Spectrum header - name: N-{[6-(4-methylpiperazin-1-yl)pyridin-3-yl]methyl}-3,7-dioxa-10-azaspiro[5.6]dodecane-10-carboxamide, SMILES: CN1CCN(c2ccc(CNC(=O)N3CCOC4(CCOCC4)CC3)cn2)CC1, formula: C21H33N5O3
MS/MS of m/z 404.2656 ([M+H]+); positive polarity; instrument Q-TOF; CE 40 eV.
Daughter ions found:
121.0764:77 133.0765:52 176.0821:999 178.1344:93 190.1342:640 202.0981:51 233.1402:190 347.2082:146 404.2659:22
